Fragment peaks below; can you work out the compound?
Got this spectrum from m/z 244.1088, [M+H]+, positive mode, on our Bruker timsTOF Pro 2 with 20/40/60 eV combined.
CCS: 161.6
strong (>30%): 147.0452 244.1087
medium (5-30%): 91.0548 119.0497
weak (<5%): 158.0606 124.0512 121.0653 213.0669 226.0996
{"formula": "C13H13N3O2", "smiles": "Cn1cc(NC(=O)c2ccc3c(c2)CCO3)cn1", "name": "N-(1-methyl-1H-pyrazol-4-yl)-2,3-dihydro-1-benzofuran-5-carboxamide"}
